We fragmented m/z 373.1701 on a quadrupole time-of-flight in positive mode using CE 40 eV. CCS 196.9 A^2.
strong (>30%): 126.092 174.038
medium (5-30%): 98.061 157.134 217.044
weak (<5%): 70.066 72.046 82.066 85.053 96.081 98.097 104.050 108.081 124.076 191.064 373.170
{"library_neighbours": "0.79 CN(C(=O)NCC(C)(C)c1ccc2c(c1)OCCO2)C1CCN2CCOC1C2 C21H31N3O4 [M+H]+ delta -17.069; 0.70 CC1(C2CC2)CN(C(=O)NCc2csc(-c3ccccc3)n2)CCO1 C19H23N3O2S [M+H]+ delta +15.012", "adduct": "[M+H]+", "neutral_mass": "372.1620", "formula": "C19H24N4O2S", "name": "1-methyl-1-{4-oxa-1-azabicyclo[3.3.1]nonan-6-yl}-3-[(2-phenyl-1,3-thiazol-4-yl)methyl]urea", "smiles": "CN(C(=O)NCc1csc(-c2ccccc2)n1)C1CCN2CCOC1C2"}
